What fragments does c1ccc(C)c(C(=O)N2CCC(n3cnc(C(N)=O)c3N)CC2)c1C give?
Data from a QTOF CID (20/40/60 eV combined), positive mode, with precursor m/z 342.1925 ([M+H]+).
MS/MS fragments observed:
77.0394: 0.05, 79.0551: 0.06, 103.0550: 0.04, 105.0706: 0.47, 133.0654: 1.00, 325.1667: 0.69, 342.1935: 0.03
